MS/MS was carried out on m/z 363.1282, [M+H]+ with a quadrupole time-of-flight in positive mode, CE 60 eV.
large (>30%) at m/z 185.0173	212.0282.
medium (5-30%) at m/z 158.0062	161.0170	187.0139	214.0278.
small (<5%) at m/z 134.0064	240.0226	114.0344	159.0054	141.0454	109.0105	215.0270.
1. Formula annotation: C20H18N4OS
2. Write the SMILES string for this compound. O=C(c1nccnc1-c1nc2ccccc2s1)N1CC2CC=CCC2C1
